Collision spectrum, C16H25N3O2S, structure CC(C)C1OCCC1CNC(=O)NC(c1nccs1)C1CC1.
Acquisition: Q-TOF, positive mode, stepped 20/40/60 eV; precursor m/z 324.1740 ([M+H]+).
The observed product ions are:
(98.006,5) (C4H4NS+)
(105.058,3) (C7H7N+)
(123.014,25) (C6H5NS+)
(136.022,23) (C7H6NS+)
(138.038,100) (C7H8NS+)
(140.034,5)
(144.139,3) (C8H18NO+)
(155.064,12) (C7H11N2S+)
(181.043,4) (C8H9N2OS+)
(324.174,2) (C16H26N3O2S+)
CCS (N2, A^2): 179.1
